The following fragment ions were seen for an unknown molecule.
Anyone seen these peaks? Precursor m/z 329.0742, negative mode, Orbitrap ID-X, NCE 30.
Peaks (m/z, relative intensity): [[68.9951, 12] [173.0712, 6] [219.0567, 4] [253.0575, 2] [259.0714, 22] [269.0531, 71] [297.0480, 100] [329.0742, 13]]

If [M-H]- is correct, the neutral compound is 329.0742 + 1.0073 = 330.0815 Da.
Formula: C14H13F3N2O4, -3.8 ppm, RDBE 8 (one of 43 candidates at 5 ppm).
MS2 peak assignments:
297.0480 C13H8F3N2O3-, loss of methanol (CH4O)
269.0531 C12H8F3N2O2-, loss of C2H4O2
259.0714 C13H11N2O4-, loss of CHF3
173.0712 C10H9N2O-, loss of C4H3F3O3
68.9951 CF3-, loss of C13H12N2O4
Suggested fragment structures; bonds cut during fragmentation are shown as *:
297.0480 *C(=O)C(O)(c1c(C)[nH]n(-c2ccccc2)c1=O)C(F)(F)F
269.0531 *C(O)(c1c(C)[nH]n(-c2ccccc2)c1=O)C(F)(F)F
259.0714 *C(O)(C(=O)OC)c1c(C)[nH]n(-c2ccccc2)c1=O
173.0712 *c1c(C)[nH]n(-c2ccccc2)c1=O
The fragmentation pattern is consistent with COC(=O)C(O)(c1c(C)[nH]n(-c2ccccc2)c1=O)C(F)(F)F, formula C14H13F3N2O4.
